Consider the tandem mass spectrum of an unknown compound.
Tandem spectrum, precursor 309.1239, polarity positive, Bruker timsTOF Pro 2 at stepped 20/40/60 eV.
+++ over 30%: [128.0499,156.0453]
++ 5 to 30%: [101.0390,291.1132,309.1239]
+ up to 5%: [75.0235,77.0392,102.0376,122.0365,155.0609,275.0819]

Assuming [M+H]+, subtracting the adduct gives 309.1239 - 1.0073 = 308.1166 Da for the neutral.
Mass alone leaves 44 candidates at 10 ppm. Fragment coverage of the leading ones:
C11H16N8OS -0.5 ppm, 100%
C18H16N2O3 +1.7 ppm, 98%
C15H17FN2O4 -2.0 ppm, 98%
C13H17ClN6O +4.5 ppm, 98%
C12H17N6O2P +5.1 ppm, 99%
Fragment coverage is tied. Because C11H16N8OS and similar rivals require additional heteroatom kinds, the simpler C18H16N2O3 is chosen (+1.7 ppm; RDBE 12).
MS2 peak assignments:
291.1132 C18H15N2O2+, loss of water (H2O)
156.0453 C10H6NO+, loss of C8H11NO2
128.0499 C9H6N+, loss of C9H11NO3
101.0390 C8H5+, loss of C10H12N2O3
77.0392 C6H5+, loss of C12H12N2O3; phenyl
Verdict: COc1ccc(NC(=O)c2cccc3cccnc23)cc1OC (formula C18H16N2O3).
